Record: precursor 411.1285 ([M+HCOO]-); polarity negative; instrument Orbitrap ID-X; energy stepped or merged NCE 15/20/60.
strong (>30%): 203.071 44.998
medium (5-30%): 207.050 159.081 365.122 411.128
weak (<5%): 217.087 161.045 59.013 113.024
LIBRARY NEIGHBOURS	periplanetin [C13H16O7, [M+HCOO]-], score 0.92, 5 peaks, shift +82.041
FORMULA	C18H22O8
CLASS	Organooxygen compounds / Carbohydrates and carbohydrate conjugates
SMILES	C=C(C)C1Cc2cc(C(=O)OC3OC(CO)C(O)C(O)C3O)ccc2O1
